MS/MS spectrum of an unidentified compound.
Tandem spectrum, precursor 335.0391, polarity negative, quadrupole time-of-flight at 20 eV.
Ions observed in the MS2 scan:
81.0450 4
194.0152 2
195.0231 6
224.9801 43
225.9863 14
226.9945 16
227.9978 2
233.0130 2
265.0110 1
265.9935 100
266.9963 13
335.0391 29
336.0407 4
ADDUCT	[M-H]-
PRECURSOR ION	C12H11N6O2S2-
FRAGMENTS	265.9935 C9H6N4O2S2-, 226.9945 C8H7N2O2S2-, 224.9801 C8H5N2O2S2-, 195.0231 C8H7N2O2S-
FORMULA	C12H12N6O2S2
GROUPS	sulfonamide, thioether, benzene ring
SMILES	C=CCn1nnnc1SCC1=Nc2ccccc2S(=O)(=O)N1
